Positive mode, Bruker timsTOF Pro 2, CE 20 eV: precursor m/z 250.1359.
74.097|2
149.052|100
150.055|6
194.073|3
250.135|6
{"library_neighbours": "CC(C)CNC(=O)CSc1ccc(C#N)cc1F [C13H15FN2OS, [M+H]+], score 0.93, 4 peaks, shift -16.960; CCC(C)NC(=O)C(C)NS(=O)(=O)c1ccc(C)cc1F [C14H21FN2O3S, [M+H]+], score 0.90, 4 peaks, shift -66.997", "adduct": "[M+H]+", "candidate_formulas": "C13H16FN3O (+3.5 ppm), C13H19N3S (-5.4 ppm), C8H16F5N3 (+8.8 ppm), C10H20FN3OS (-10.0 ppm); 10 CHNOPSFCl formulas within 10 ppm", "formula": "C13H16FN3O", "fragments": "194.073 C9H9FN3O+, 149.052 C8H6FN2+", "groups": "amide; aniline nitrogen; nitrile; benzene ring; aryl fluoride", "smiles": "CCC(C)NC(=O)CNc1ccc(C#N)cc1F"}
